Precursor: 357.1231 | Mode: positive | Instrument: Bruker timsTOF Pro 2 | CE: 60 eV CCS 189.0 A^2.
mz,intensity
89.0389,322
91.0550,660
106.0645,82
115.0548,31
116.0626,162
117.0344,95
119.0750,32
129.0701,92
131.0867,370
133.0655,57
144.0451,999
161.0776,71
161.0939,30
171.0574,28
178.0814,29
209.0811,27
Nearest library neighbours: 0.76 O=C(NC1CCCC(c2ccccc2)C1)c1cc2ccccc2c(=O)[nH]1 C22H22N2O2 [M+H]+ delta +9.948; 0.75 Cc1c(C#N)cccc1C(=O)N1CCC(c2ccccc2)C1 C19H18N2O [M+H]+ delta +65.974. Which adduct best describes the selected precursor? [M+Na]+. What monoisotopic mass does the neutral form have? 334.1317. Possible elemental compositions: C12H23ClN6OS (-1.1 ppm), C8H21F2N6O4P (+2.6 ppm), C20H18N2O3 (+6.4 ppm); 64 CHNOPSFCl formulas within 10 ppm. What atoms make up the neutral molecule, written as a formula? C20H18N2O3. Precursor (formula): C20H18N2NaO3+. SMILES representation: CC(OC(=O)c1nc(-c2ccccc2)oc1C1CC1)c1ccccn1. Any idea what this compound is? 1-(pyridin-2-yl)ethyl 5-cyclopropyl-2-phenyl-1,3-oxazole-4-carboxylate.
